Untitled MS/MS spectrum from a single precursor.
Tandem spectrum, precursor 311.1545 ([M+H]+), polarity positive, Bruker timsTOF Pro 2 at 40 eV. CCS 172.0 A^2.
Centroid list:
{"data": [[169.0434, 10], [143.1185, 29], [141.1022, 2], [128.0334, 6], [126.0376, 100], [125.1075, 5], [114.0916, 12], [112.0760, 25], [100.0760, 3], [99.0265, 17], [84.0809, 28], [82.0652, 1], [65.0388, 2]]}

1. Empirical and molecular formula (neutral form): C14H22N4O2S
2. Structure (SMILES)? CCc1cnc(CNC(=O)N2CCCC(C(=O)NC)C2)s1
3. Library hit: N1-[(5-ethyl-1,3-thiazol-2-yl)methyl]-N3-methylpiperidine-1,3-dicarboxamide
